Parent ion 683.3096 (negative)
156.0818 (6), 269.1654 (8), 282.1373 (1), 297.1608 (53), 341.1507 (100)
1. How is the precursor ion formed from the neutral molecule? [2M-H]-
2. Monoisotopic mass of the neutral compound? 342.1580
3. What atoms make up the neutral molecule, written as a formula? C19H22N2O4
4. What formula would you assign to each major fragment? 341.1507 C19H21N2O4-, 297.1608 C18H21N2O2-, 269.1654 C17H21N2O-
5. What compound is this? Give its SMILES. Cc1ccc2nc(C)c(C(=O)N(CC(=O)O)C3CCOCC3)cc2c1
6. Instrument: Bruker timsTOF Pro 2
7. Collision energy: 40 eV
8. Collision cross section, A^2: 256.3
